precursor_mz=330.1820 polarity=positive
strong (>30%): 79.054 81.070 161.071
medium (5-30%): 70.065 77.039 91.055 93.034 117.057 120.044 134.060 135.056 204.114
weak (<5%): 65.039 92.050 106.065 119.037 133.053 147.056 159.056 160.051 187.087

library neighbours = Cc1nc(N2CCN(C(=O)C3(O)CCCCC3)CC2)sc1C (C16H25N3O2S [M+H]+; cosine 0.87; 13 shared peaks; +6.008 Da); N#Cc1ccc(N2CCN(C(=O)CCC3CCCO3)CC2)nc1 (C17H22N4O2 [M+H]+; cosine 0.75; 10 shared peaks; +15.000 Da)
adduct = [M+H]+
neutral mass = 329.1739
candidate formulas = C9H25FN7O3P (+2.0 ppm), C18H23N3O3 (+2.4 ppm), C15H30ClF2NS (-2.5 ppm), C15H27ClF3NO (+4.2 ppm); 36 CHNOPSFCl formulas within 10 ppm
formula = C18H23N3O3
precursor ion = C18H24N3O3+
fragments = 204.114 C11H14N3O+, 161.071 C9H9N2O+, 135.056 C7H7N2O+, 134.060 C8H8NO+, 120.044 C7H6NO+, 81.070 C6H9+, 79.054 C6H7+, 77.039 C6H5+
smiles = CC1(C)CCC(C(=O)N2CCN(c3nc4ccccc4o3)CC2)O1
instrument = Bruker timsTOF Pro 2
collision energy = 60 eV
ccs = 176.5
